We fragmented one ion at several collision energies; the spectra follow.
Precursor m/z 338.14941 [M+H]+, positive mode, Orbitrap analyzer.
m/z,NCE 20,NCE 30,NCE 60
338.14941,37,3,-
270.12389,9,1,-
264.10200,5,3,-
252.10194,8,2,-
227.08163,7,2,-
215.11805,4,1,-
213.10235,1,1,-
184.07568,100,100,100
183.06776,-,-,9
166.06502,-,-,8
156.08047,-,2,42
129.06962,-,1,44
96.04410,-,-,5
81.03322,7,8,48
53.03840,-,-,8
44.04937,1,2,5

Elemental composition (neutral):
C19H19N3O3
Name:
3-[(FURAN-2-YL)METHYL]-1-METHYL-1-[(2-PHENOXYPYRIDIN-3-YL)METHYL]UREA
Top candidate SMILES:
CN(Cc1cccnc1Oc1ccccc1)C(=O)NCc1ccco1
